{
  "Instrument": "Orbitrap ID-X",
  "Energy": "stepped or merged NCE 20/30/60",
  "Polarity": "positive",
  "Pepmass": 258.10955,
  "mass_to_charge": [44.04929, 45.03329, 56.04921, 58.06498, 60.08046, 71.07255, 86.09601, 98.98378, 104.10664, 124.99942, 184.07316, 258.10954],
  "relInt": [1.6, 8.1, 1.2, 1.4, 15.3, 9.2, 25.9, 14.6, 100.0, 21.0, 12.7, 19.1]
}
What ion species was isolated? [M]+
Assigned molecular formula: C8H21NO6P+
Fragment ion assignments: 124.99942 C2H6O4P+, 104.10664 C5H14NO+, 86.09601 C5H12N+
Is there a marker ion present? 184.07316 = phosphocholine head group; 104.10664 = choline; 60.08046 = protonated trimethylamine
Ontology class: Glycerophospholipids / Glycerophosphocholines
Which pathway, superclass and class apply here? Fatty acids > Glycerophospholipids
What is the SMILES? C[N+](C)(C)CCOP(=O)(O)OCC(O)CO
Compound: Choline Alfoscerate
Reported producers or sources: Homo sapiens, Caenorhabditis elegans
